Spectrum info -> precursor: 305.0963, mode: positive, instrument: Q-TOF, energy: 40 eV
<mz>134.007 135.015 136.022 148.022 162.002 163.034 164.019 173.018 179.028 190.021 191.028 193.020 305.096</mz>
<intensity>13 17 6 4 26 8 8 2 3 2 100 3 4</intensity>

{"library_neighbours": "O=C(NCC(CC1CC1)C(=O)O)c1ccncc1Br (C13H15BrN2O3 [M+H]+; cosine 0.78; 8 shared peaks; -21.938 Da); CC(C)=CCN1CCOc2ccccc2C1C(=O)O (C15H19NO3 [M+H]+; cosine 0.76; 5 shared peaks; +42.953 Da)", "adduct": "[M+H]+", "formula": "C15H16N2O3S", "smiles": "C(=O)(NCC(CC1CC1)C(=O)O)c1cnc2ccsc2c1"}
